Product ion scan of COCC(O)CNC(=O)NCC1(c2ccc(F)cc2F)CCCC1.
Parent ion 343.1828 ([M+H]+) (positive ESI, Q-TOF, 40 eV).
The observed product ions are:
Dominant [over 30%]: 127.0364 [C7H5F2+],106.0870 [C4H12NO2+] | Intermediate [5 to 30%]: 311.1576 [C16H21F2N2O2+],141.0154,88.0764 [C4H10NO+],74.0609 [C3H8NO+] | Minor [up to 5%]: 153.0527 [C9H7F2+],117.0665 [C4H9N2O2+],89.0603 [C4H9O2+]
